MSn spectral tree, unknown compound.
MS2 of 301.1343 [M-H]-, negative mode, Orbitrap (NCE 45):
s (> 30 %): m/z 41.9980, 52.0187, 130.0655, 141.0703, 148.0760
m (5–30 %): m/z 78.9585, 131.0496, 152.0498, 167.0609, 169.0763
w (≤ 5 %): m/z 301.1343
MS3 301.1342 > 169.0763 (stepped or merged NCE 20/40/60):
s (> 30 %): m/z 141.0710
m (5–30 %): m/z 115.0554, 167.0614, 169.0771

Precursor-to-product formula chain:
C20H17N2O- -(C9H8O)-> C11H9N2-
FORMULA: C20H18N2O
SMILES: O=C(CCc1ccccc1)NN=Cc1cccc2ccccc12
